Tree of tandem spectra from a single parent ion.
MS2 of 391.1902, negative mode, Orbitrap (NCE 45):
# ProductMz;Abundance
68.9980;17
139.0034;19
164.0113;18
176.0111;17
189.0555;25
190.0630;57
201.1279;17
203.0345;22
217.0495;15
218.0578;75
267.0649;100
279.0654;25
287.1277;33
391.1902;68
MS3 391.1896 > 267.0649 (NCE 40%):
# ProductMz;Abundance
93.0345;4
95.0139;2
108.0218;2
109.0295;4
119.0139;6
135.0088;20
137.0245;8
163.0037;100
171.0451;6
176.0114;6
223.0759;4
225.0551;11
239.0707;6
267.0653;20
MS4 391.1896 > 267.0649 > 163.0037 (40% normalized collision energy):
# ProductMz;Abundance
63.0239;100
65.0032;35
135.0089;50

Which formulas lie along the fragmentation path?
C25H27O4- -(C9H16)-> C16H11O4- -(C8H8)-> C8H3O4-
Which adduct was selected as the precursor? [M-H]-
Proposed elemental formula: C25H28O4
Metabolite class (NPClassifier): Shikimates and Phenylpropanoids; Flavonoids; Flavanones
Which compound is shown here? 8-[(2E)-3,7-dimethylocta-2,6-dienyl]-5,7-dihydroxy-2-phenyl-2,3-dihydrochromen-4-one
Structure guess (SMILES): CC(C)=CCCC(C)=CCc1c(O)cc(O)c2c1OC(c1ccccc1)CC2=O
